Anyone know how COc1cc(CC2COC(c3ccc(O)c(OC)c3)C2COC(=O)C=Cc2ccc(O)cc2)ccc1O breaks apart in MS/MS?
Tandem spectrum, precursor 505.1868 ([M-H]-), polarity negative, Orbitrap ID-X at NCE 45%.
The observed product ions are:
117.034: 62 | 118.042: 43 | 119.050: 762 | 145.029: 700 | 163.040: 999 | 177.056: 78 | 211.025: 108
